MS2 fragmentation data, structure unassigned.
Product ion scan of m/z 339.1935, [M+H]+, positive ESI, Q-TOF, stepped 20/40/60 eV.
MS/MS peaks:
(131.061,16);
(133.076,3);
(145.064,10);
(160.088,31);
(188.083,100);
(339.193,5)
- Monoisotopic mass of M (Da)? 338.1855
- What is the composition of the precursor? C18H23N6O+
- Assigned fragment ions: 188.083 C10H10N3O+; 160.088 C9H10N3+; 133.076 C8H9N2+; 131.061 C8H7N2+
- Which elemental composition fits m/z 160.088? C9H10N3+
- what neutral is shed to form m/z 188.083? C8H13N3
- What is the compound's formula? C18H22N6O
- DBE: 11
- Substructures: amide; aniline nitrogen; benzene ring; piperidine; imidazole; pyrazole
- Annotation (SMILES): CN(C)c1nc2cc(C(=O)N3CCCCC3c3cc[nH]n3)ccc2[nH]1
